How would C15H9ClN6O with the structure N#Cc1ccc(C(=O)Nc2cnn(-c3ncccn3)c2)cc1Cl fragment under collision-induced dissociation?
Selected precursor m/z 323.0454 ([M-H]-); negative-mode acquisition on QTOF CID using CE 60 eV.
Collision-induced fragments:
strong (>30%): 159.0289 158.0473 135.9953 108.0196 94.0388
medium (5-30%): 186.0436 159.0339 140.9958 65.9972
weak (<5%): 109.0019
